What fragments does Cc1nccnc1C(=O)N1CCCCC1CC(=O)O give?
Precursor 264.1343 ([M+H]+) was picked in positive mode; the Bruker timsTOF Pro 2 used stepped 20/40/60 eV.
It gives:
"MZ","INTENSITY","assignment"
"204.114","1.00","C11H14N3O+"
"93.045","0.60","C5H5N2+"
"246.124","0.11","C13H16N3O2+"
"121.040","0.10","C6H5N2O+"
"264.135","0.09","C13H18N3O3+"
"81.070","0.04","C6H9+"
"84.081","0.04","C5H10N+"
"109.065","0.04","C7H9O+"
"66.034","0.03","C4H4N+"
"95.061","0.02","C5H7N2+"
"79.055","0.02","C6H7+"
